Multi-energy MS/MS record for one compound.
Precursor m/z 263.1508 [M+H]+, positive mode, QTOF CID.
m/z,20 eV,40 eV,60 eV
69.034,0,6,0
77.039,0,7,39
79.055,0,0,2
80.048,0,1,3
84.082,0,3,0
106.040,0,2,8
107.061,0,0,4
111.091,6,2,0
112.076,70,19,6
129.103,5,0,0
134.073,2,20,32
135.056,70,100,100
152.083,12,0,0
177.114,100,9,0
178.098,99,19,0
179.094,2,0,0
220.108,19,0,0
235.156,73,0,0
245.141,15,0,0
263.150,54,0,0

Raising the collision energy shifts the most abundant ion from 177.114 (C9H13N4+) to 135.056 (C7H7N2O+).
{"fragments": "245.141 C13H17N4O+; 235.156 C12H19N4O+; 220.108 C11H14N3O2+; 178.098 C9H12N3O+; 177.114 C9H13N4+; 152.083 C7H10N3O+; 135.056 C7H7N2O+; 134.073 C7H8N3+", "formula": "C13H18N4O2", "smiles": "c12c(C(=O)N3CCNC(=O)C3(C)C)n[nH]c1CCC2"}
